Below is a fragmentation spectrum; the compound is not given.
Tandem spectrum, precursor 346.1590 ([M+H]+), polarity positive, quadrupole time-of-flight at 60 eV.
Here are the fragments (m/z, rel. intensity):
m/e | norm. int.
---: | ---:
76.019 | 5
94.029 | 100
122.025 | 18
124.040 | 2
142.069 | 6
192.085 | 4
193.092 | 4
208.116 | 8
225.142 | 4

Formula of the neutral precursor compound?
C18H23N3O2S
Give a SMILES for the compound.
CC(C)(C)c1csc(C2CCN(C(=O)c3cncc(O)c3)CC2)n1
Compound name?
5-[4-(4-tert-butyl-1,3-thiazol-2-yl)piperidine-1-carbonyl]pyridin-3-ol
